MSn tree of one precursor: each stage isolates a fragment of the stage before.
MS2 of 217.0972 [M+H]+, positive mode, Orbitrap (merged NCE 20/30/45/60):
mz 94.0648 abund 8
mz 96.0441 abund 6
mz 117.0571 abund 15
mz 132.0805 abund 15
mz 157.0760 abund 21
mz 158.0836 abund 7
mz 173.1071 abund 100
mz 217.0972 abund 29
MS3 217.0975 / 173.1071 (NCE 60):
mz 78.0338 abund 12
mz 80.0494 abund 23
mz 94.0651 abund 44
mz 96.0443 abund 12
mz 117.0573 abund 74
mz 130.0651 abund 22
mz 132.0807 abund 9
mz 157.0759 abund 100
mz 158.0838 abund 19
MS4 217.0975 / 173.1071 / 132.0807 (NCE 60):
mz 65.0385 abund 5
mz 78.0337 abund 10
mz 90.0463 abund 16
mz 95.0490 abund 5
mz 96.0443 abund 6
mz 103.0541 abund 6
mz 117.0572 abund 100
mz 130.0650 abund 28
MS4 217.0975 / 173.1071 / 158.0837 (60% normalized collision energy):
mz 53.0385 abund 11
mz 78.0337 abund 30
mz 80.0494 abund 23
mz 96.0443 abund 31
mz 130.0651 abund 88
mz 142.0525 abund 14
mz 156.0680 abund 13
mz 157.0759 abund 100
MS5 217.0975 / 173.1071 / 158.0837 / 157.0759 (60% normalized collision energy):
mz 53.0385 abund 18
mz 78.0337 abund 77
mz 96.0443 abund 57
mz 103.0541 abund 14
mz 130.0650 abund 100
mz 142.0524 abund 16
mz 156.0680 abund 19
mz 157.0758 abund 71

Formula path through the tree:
C12H13N2O2+, minus CO2 gives C11H13N2+, minus C2H3N gives C9H10N+
C12H13N2O2+, minus CO2 gives C11H13N2+, minus CH3 gives C10H10N2+, minus H gives C10H9N2+
1. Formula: C12H12N2O2
2. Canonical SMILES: Cc1cc(C(=O)O)c(C)n1-c1ccccn1
